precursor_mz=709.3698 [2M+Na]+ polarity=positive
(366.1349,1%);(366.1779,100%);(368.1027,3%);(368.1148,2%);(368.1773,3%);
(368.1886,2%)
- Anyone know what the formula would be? C19H25N3O3
- Instrument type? Bruker timsTOF Pro 2
- Energy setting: 40 eV
- Collision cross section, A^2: 257.3
